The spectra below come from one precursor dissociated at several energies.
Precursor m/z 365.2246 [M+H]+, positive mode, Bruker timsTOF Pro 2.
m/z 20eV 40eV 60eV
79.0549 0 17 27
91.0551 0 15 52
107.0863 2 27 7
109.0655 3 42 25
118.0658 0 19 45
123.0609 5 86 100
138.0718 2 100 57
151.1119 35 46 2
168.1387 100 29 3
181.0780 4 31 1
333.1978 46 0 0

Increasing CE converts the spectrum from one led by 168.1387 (C10H18NO+) to one led by 123.0609 (C8H8F+).
Formula: C20H29FN2O3
Smiles: COCc1cc(CNC(=O)NC2CCC3(CCOCC3)CC2)ccc1F
